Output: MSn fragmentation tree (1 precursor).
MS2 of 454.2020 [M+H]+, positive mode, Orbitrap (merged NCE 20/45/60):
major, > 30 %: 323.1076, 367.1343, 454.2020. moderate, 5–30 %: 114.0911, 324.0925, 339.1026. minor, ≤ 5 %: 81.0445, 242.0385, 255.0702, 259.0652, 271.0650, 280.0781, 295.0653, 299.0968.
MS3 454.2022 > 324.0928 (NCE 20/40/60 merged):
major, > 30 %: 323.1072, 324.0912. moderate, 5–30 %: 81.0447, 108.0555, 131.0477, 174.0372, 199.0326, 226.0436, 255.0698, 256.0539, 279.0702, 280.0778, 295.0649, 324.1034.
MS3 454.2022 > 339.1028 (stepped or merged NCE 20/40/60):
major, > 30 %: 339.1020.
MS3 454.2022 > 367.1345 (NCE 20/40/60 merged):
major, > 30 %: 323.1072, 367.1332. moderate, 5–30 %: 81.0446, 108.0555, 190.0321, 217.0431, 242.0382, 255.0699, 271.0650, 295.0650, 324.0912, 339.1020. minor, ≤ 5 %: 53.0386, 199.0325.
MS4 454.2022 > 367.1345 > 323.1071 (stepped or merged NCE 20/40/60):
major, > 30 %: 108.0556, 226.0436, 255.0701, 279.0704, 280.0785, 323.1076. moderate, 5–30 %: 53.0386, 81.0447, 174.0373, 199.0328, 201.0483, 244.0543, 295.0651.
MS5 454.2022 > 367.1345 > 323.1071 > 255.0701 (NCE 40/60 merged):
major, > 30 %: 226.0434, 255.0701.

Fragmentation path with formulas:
C22H28N7O2S+ -(C6H14N2O)-> C16H14N5OS+
C22H28N7O2S+ -(C6H13NO)-> C16H15N6OS+
C22H28N7O2S+ -(C4H9NO)-> C18H19N6OS+ -(C2H4O)-> C16H15N6S+ -(C3H4N2)-> C13H11N4S+
1. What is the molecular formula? C22H27N7O2S
2. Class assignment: Organoheterocyclic compounds > Thiophenes > 2,3,5-trisubstituted thiophenes
3. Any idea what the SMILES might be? Cn1nccc1Nc1nccc(-c2cc3c(s2)C(C)(C)N(CCN2CCOCC2)C3=O)n1
